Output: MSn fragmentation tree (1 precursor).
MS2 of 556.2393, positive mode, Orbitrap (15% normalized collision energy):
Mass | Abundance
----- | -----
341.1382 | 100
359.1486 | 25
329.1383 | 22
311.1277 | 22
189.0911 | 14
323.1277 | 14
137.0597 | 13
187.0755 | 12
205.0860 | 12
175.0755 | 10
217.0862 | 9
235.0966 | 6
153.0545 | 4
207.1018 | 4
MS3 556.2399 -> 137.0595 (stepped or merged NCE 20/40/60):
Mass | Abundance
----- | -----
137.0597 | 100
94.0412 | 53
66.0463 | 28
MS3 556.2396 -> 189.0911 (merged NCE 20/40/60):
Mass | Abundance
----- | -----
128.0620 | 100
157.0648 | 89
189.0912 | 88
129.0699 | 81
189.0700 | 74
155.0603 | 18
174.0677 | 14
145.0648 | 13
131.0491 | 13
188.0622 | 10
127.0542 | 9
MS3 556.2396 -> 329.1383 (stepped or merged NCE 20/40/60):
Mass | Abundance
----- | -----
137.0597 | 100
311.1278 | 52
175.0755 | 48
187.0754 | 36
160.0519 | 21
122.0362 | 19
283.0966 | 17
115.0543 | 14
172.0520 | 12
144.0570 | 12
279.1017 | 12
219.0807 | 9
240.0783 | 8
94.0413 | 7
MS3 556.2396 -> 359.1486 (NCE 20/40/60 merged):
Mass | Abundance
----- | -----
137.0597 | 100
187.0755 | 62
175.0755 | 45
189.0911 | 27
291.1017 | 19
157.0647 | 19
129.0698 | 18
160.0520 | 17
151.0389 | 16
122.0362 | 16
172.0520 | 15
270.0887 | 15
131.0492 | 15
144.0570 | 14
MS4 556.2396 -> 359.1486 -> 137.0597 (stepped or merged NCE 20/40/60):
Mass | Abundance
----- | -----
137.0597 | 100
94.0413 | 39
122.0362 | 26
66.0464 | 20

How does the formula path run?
C26H38NO12+ -(C18H29NO10)-> C8H9O2+
C26H38NO12+ -(C14H25NO10)-> C12H13O2+
C26H38NO12+ -(C7H17NO7)-> C19H21O5+
C26H38NO12+ -(C6H15NO6)-> C20H23O6+ -(C12H14O4)-> C8H9O2+
ADDUCT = [M+NH4]+
FORMULA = C26H34O12
CLASS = Lignans, neolignans and related compounds > Lignan glycosides
SMILES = COc1cc(C(O)C2COC(c3ccc(OC4OC(CO)C(O)C(O)C4O)c(OC)c3)C2CO)ccc1O
NAME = challenge-125
